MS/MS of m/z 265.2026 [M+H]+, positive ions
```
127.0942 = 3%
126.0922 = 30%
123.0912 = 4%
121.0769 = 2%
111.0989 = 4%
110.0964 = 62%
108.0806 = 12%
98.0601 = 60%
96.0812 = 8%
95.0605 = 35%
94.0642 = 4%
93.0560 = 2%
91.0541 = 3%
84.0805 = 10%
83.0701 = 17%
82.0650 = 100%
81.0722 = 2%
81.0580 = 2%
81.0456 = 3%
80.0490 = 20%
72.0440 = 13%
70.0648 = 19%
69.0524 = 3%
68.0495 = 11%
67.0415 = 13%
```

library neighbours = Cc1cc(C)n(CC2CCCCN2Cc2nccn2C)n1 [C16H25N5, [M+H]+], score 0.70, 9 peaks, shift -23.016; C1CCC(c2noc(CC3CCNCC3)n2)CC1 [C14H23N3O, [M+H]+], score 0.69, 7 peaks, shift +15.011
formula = C14H24N4O
rdbe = 5
smiles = Cc1nccn1CCCN1CCCC1C(=O)N(C)C
name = N,N-dimethyl-1-[3-(2-methyl-1H-imidazol-1-yl)propyl]pyrrolidine-2-carboxamide
instrument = Bruker timsTOF Pro 2
collision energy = 60 eV
ccs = 157.8
